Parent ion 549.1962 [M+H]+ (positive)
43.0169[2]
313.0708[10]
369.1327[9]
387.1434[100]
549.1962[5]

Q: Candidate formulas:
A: C27H32O12 (-0.8 ppm), C30H30F2N4S2 (+1.7 ppm), C35H30FO3P (-5.0 ppm); 280 CHNOPSFCl formulas within 5 ppm
Q: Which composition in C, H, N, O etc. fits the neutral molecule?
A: C27H32O12
Q: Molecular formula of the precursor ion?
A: C27H33O12+
Q: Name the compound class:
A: Phenylpropanoids and polyketides > Flavonoids
Q: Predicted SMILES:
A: COc1ccc(-c2oc3c(CCC(C)(C)O)c(OC4OC(CO)C(O)C(O)C4O)cc(O)c3c(=O)c2O)cc1
Q: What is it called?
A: Maohuoside A
Q: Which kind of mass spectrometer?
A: Orbitrap ID-X
Q: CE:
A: 20% (normalized)
